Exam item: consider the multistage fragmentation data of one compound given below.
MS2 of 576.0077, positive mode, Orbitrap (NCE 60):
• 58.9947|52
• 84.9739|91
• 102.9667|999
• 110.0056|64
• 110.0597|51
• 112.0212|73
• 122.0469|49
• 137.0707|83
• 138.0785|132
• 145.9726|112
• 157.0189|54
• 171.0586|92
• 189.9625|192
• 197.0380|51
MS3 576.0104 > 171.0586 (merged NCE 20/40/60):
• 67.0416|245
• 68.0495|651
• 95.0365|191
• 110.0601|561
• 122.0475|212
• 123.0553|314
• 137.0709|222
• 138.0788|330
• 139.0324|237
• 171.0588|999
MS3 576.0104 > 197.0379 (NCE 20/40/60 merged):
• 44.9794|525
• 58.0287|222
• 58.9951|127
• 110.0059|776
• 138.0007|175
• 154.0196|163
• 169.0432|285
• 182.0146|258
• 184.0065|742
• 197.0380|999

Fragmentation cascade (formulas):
C17H18N7O8S4+ -(C9H9N5O6S3)-> C8H9N2O2S+
What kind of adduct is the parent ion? [M+H]+. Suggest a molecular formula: C17H17N7O8S4. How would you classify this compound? Lactams / Beta lactams. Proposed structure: COC1(NC(=O)C2SC(=C(C(N)=O)C(=O)O)S2)C(=O)N2C(C(=O)O)=C(CSc3nnnn3C)CSC21. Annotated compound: cefotetan.
